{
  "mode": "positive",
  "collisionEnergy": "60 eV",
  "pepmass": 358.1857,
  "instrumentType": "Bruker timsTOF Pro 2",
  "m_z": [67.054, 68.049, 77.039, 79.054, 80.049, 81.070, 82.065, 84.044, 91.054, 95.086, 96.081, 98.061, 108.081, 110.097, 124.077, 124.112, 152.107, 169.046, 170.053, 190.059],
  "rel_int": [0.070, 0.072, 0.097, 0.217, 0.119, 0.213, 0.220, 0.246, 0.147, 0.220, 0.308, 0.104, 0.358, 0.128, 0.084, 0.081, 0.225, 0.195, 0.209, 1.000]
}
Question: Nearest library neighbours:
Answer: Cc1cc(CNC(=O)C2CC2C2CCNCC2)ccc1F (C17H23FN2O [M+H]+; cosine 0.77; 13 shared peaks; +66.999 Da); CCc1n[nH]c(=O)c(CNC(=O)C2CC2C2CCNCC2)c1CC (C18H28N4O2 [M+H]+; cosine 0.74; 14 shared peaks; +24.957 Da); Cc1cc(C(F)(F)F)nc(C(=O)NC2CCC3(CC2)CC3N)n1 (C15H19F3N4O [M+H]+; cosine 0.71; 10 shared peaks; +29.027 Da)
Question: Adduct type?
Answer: [M+H]+
Question: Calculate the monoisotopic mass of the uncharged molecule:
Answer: 357.1776
Question: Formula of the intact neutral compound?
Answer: C16H22F3N5O
Question: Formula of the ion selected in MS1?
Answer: C16H23F3N5O+
Question: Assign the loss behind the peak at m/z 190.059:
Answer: C9H16N2O
Question: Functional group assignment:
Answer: amide; secondary amine; piperidine; pyrimidine; trifluoromethyl
Question: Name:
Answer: (1R,2S)-2-(piperidin-4-yl)-N-(2-{[4-(trifluoromethyl)pyrimidin-2-yl]amino}ethyl)cyclopropane-1-carboxamide
Question: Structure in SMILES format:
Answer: O=C(NCCNc1nccc(C(F)(F)F)n1)C1CC1C1CCNCC1
